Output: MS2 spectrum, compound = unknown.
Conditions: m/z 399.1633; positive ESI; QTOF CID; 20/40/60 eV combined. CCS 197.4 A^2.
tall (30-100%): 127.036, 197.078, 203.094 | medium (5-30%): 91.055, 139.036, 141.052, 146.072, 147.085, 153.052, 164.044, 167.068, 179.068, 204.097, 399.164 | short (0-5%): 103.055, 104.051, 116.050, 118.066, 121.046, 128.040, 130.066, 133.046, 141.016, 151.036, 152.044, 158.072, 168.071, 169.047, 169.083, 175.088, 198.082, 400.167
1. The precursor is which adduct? [M+H]+
2. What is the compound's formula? C21H20F2N4O2
3. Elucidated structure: O=C(Cn1cc(-c2ccccc2)nn1)NC1(c2ccc(F)cc2F)CCOCC1
